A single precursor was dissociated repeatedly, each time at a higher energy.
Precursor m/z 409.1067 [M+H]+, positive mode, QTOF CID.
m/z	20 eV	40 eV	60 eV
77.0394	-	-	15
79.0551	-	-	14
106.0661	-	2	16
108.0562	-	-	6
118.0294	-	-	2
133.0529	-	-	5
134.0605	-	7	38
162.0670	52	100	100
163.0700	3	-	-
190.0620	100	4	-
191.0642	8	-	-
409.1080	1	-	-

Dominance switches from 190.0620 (C9H8N3O2+) to 162.0670 (C8H8N3O+) across the collision energy range.
Propose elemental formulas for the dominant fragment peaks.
190.0620 C9H8N3O2+; 162.0670 C8H8N3O+; 134.0605 C8H8NO+; 106.0661 C7H8N+; 79.0551 C6H7+; 77.0394 C6H5+
Deduce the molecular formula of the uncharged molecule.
C21H17ClN4O3
Enter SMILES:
Cc1[nH]c2ccnn2c(=O)c1CC(=O)Nc1ccc(Oc2ccccc2Cl)cc1
Best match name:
N-[4-(2-chlorophenoxy)phenyl]-2-{5-methyl-7-oxo-4H,7H-pyrazolo[1,5-a]pyrimidin-6-yl}acetamide
